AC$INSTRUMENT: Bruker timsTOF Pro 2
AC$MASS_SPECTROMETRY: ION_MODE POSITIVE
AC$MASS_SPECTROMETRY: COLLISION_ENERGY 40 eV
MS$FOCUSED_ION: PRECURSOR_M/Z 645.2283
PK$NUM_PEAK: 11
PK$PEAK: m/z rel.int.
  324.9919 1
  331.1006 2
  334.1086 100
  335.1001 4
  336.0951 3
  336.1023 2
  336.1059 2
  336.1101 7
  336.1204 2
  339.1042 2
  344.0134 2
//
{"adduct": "[2M+Na]+", "formula": "C15H21NO4S", "fragments": "334.1086 C15H21NNaO4S+"}
